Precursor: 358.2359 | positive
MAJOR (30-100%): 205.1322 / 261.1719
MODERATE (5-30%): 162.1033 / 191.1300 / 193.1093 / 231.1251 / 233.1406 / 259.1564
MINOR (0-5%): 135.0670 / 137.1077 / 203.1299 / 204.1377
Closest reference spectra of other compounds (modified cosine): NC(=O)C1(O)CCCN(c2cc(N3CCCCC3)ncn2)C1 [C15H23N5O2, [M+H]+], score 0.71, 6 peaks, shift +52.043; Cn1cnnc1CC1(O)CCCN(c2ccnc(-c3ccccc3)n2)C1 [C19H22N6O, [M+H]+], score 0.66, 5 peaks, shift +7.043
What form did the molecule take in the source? [M+H]+
What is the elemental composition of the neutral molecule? C18H27N7O
Degree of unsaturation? 9
Groups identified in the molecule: alcohol, piperidine, pyrimidine
Deduced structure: Cn1cnnc1CC1(O)CCCN(c2ccnc(N3CCCCC3)n2)C1
Which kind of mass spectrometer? Bruker timsTOF Pro 2
CE: 60 eV
CCS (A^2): 182.1
